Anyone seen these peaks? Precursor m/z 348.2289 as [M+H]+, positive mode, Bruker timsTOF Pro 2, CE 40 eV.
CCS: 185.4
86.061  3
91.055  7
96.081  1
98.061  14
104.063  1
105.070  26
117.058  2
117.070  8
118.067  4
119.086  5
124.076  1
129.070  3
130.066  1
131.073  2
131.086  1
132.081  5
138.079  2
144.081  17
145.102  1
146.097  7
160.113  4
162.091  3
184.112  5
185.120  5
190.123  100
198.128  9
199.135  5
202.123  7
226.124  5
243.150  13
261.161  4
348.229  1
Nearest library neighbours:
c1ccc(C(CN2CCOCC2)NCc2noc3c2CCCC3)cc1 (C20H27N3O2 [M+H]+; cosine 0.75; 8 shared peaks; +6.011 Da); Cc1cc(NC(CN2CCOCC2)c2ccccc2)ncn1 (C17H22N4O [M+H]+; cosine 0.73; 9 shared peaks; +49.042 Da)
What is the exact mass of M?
347.2209
Suggest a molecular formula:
C19H29N3O3
Major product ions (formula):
243.150 C15H19N2O+, 190.123 C12H16NO+, 144.081 C10H10N+, 105.070 C8H9+, 98.061 C5H8NO+
Assigned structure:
NC(=O)CC1(O)CCCN(Cc2ccc(CN3CCOCC3)cc2)C1
